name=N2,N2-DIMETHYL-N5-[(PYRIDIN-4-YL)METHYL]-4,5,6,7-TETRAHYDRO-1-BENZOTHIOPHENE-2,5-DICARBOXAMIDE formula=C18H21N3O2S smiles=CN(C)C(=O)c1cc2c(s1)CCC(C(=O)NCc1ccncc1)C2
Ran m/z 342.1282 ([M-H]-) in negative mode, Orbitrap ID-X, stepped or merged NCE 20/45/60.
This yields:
msms = {
    103.033: 285,
    135.027: (348, "C8H7S-"),
    208.080: (517, "C11H14NOS-"),
    342.129: (999, "C18H20N3O2S-")
}
